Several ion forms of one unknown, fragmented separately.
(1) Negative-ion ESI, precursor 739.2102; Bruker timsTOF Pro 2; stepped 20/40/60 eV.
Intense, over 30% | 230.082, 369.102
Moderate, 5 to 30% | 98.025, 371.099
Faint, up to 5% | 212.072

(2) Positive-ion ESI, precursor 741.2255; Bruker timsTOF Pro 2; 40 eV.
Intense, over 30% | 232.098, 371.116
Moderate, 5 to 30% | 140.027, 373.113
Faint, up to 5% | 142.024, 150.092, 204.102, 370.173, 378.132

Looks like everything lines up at 370.1087 from 739.2102 as [2M-H]-; 370.1091 from 741.2255 as [2M+H]+ neutral.
Question: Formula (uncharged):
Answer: C20H19ClN2O3
Question: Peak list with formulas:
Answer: from the [2M+H]+ precursor, 371.116 C20H20ClN2O3+, 232.098 C13H14NO3+, 204.102 C12H14NO2+, 140.027 C7H7ClN+
Question: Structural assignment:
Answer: O=C(C1CC(=O)N(c2ccccc2Cl)C1)N1CCc2c(O)cccc2C1
